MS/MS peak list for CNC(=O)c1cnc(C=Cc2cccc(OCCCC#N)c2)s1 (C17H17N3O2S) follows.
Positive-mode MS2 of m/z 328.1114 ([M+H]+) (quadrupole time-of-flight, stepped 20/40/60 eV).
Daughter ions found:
strong, over 30%: 328.1120 [C17H18N3O2S+]; 174.0380 [C10H8NS+]
medium, 5 to 30%: 297.0702 [C16H13N2O2S+]; 271.0907 [C15H15N2OS+]; 269.0747 [C15H13N2OS+]; 259.0541 [C13H11N2O2S+]; 231.0595 [C12H11N2OS+]; 204.0480 [C11H10NOS+]; 202.0328 [C11H8NOS+]; 201.0259 [C11H7NOS+]; 186.0377 [C11H8NS+]
weak, up to 5%: 261.0689 [C13H13N2O2S+]; 260.0613 [C13H12N2O2S+]; 189.0247; 173.0298 [C10H7NS+]; 131.0497 [C9H7O+]
Collision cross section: 178.4
